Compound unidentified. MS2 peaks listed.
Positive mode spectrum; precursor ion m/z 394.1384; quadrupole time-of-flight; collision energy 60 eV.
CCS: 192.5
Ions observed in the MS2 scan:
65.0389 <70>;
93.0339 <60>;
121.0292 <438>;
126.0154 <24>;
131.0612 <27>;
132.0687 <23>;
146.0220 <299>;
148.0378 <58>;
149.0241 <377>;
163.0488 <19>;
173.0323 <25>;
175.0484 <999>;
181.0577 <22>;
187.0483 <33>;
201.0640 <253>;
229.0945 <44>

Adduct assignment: [M+H]+
Monoisotopic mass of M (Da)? 393.1300
Can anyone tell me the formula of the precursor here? C19H19F3N3O3+
Note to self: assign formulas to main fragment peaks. 229.0945 C11H12F3N2+; 201.0640 C9H8F3N2+; 175.0484 C7H6F3N2+; 149.0241 C8H5O3+; 148.0378 C6H5F3N+; 146.0220 C6H3F3N+; 93.0339 C6H5O+; 65.0389 C5H5+
m/z 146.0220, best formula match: C6H3F3N+
What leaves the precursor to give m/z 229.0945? C8H7NO3
Suggest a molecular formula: C19H18F3N3O3
Rings/DBs: 11
Substructures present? carboxylic acid, amide, benzene ring, pyridine, piperidine, trifluoromethyl
Q: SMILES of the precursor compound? O=C(O)c1cccc(C(=O)NC2CCN(c3ccc(C(F)(F)F)cn3)CC2)c1
